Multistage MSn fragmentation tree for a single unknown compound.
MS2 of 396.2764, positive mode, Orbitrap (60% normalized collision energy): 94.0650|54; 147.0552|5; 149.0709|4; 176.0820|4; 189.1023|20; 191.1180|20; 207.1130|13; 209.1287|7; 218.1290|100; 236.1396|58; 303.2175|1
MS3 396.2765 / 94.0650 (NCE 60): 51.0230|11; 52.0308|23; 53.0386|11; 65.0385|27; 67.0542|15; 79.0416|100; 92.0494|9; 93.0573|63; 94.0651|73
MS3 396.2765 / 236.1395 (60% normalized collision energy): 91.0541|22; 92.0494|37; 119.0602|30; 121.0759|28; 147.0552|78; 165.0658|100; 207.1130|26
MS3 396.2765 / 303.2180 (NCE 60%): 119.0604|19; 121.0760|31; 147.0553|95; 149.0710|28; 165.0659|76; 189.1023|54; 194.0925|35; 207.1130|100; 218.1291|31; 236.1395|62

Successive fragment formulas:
C23H34N5O+, minus C17H26N4O gives C6H8N+
C23H34N5O+, minus C6H7N gives C17H27N4O+
{"adduct": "[M+H]+", "formula": "C23H33N5O", "smiles": "C(CNC1CCc2c(c(C(=O)N3CCCCC3)nn2CCC)C1)c1ccncc1"}
